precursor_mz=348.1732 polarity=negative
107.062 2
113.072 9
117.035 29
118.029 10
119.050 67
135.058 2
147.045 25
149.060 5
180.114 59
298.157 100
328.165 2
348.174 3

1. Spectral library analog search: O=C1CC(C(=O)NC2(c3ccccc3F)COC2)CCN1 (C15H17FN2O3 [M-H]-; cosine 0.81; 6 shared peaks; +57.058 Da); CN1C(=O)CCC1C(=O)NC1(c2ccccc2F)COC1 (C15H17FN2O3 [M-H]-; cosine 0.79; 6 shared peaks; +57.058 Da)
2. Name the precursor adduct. [M-H]-
3. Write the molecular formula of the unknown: C18H24FN3O3
4. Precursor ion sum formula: C18H23FN3O3-
5. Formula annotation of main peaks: 180.114 C9H14N3O-; 119.050 C8H7O-; 117.035 C8H5O-
6. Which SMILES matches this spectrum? CN(C)C(=O)N1CCC(C(=O)NC2(c3ccccc3F)COC2)CC1
7. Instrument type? Bruker timsTOF Pro 2
8. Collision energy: stepped 20/40/60 eV
9. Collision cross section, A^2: 186.4
